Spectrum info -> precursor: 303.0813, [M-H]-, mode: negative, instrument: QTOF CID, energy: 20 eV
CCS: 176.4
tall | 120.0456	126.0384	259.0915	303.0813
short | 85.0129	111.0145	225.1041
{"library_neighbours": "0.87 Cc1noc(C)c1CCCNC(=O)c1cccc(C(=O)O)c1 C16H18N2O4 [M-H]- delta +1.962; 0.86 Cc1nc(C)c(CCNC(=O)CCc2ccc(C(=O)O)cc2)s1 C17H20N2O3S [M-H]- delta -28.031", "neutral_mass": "304.0882", "formula": "C15H16N2O3S", "smiles": "Cc1nc(C)c(CCNC(=O)c2cccc(C(=O)O)c2)s1"}
